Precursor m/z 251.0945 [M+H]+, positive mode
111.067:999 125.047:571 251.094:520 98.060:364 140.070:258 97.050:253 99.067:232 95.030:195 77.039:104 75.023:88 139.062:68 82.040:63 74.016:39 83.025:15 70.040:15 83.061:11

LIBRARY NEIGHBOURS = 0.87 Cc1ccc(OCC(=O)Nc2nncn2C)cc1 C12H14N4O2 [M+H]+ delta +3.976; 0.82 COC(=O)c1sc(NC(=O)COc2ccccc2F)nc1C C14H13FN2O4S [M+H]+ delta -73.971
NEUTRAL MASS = 250.0866
CANDIDATE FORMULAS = C6H14F4N4S (-1.2 ppm), C11H11FN4O2 (+2.5 ppm), C11H14N4OS (-6.4 ppm), C5H13F3N4O4 (-6.7 ppm), C10H15FO6 (+7.8 ppm); 18 CHNOPSFCl formulas within 10 ppm
FORMULA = C11H11FN4O2
DIAGNOSTIC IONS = 77.039 = phenyl
SMILES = Cn1cnnc1NC(=O)COc1ccccc1F
INSTRUMENT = Bruker timsTOF Pro 2
COLLISION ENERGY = stepped 20/40/60 eV
CCS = 151.3
